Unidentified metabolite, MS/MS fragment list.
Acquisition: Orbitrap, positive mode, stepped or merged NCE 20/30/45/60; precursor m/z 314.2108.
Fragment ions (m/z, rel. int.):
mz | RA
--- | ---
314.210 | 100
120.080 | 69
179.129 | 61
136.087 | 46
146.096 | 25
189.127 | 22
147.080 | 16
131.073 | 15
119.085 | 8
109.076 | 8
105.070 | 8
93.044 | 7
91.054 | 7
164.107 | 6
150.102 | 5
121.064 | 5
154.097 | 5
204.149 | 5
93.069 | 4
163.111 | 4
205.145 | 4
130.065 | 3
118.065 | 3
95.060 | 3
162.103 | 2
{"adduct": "[M+H]+", "neutral_mass": "313.2042", "precursor_ion": "C20H28NO2+", "formula": "C20H27NO2", "rdbe": "8", "name": "1-(2-isopropyl-5-methylphenoxy)-3-(4-toluidino)-2-propanol", "smiles": "Cc1ccc(NCC(O)COc2cc(C)ccc2C(C)C)cc1"}
